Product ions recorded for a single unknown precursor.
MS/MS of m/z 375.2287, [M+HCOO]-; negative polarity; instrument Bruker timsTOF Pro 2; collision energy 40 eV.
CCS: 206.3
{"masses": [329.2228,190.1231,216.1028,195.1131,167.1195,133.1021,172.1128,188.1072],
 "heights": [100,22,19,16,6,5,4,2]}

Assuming [M+HCOO]-, subtracting the adduct gives 375.2287 - 44.9982 = 330.2305 Da for the neutral.
11 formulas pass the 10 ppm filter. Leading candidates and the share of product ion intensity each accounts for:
C10H28F2N8O2 +0.5 ppm, 88%
C20H30N2O2 -0.7 ppm, 95%
C15H31ClN6 +1.9 ppm, 70%
C13H30N8S -2.8 ppm, 82%
Since C20H30N2O2 explains more fragment intensity than any rival, it was chosen (-0.7 ppm, RDBE 7).
Major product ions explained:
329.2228 C20H29N2O2-, loss of formic acid from the adduct (CH2O2)
216.1028 C13H14NO2-, loss of C8H17NO2
195.1131 C10H15N2O2-, loss of C11H16O2
190.1231 C12H16NO-, loss of C9H15NO3
172.1128 C12H14N-, loss of C9H17NO4
167.1195 C9H15N2O-, loss of C12H16O3
133.1021 C10H13-, loss of C11H18N2O4
The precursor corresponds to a C20H30N2O2 species with structure C1CC(C)CCC1NC(=O)CNC(=O)c1ccc(C(C)(C)C)cc1.
